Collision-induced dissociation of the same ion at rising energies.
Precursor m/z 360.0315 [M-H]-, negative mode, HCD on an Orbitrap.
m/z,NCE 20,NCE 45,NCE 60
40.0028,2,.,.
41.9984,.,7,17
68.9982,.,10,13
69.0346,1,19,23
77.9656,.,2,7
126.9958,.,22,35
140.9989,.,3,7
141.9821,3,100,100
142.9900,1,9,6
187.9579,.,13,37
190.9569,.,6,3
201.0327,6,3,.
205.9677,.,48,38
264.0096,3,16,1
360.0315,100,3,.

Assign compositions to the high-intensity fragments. 264.0096 C9H11ClNO4S-; 205.9677 C6H5ClNO3S-; 187.9579 C6H3ClNO2S-; 126.9958 C6H4ClO-; 69.0346 C4H5O-; 68.9982 C3HO2-; 41.9984 CNO-
Neutral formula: C14H16ClNO6S
Suggested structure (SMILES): COCCOc1ccc(Cl)cc1S(=O)(=O)NC(=O)C1=COCC1
